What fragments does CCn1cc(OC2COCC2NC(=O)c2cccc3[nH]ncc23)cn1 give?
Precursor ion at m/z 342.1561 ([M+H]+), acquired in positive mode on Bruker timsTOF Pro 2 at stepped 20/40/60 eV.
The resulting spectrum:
S 30-100% at m/z 117.0454 [C7H5N2+],145.0409 [C8H5N2O+],342.1566 [C17H20N5O3+].
M 5-30% at m/z 90.0343,181.0982 [C9H13N2O2+].
W 0-5% at m/z 214.0981 [C12H12N3O+],324.1464 [C17H18N5O2+].
CCS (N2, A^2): 178.2
